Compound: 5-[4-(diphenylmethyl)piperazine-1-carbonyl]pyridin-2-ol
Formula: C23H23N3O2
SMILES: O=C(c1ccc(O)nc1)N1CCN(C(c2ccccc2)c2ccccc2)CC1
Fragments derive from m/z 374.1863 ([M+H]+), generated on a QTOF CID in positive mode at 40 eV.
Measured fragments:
{"peaks": [[167.0871, 100], [166.0799, 13], [111.0557, 9], [178.0996, 8], [122.0596, 5], [164.0834, 4], [152.0681, 4], [152.0608, 4]]}
CCS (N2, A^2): 207.8
